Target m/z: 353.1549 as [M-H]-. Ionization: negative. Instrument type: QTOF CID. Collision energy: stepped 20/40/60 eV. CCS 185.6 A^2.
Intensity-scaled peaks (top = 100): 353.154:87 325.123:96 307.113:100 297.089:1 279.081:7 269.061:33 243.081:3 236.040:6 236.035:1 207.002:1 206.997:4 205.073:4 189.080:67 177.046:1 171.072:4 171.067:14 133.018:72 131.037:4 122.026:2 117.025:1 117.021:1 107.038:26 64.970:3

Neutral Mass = 354.1613
Formula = C17H26N2O4S
Neutral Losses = C2H4 (ethylene) to 325.123; C2H6O (ethanol) to 307.113
Smiles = CCOc1ccc(S(=O)(=O)N(CC)CC)cc1NC(=O)C1CCC1
